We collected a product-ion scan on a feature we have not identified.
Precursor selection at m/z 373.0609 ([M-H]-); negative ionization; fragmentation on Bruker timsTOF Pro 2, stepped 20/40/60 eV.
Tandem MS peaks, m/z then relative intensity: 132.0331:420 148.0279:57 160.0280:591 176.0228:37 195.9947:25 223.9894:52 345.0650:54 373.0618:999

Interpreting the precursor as [M-H]- gives M = 373.0609 + 1.0073, i.e. 374.0682 Da.
formula_candidates=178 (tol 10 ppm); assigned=C16H14N4O5S; error=-0.8 ppm; rdbe=12
The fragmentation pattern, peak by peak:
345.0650 C15H13N4O4S-, loss of carbon monoxide (CO)
132.0331 C7H4N2O-, loss of C9H9N2O4S
Substructures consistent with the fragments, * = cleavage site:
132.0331 *NC(=O)c1ccc(N*)cc1
So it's CNC(=O)c1ccc(NS(=O)(=O)c2ccc3[nH]c(=O)c(=O)[nH]c3c2)cc1, which fits C16H14N4O5S.
